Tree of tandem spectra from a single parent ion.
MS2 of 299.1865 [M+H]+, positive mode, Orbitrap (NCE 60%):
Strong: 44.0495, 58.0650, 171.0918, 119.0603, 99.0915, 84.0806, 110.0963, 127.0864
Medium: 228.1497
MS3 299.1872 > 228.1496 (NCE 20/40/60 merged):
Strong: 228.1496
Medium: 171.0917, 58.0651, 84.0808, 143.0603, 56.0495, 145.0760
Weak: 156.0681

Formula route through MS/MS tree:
C17H23N4O+ -(C3H5NO)-> C14H18N3+
Question: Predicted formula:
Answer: C17H22N4O
Question: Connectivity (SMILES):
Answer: CN1CCC(N2CCC(c3c[nH]c4ncccc34)CC2)C1=O
